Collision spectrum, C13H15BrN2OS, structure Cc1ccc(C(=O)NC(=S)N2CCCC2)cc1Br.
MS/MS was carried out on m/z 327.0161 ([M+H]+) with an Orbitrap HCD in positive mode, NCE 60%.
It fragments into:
55.0539, 307 C4H7+ / 71.9898, 607 C2H2NS+ / 72.0804, 31 C4H10N+ / 90.0460, 56 C7H6+ / 114.0367, 1000 C5H8NS+ / 168.9642, 142 C7H6Br+ / 186.9747, 29 / 196.9593, 155 C8H6BrO+
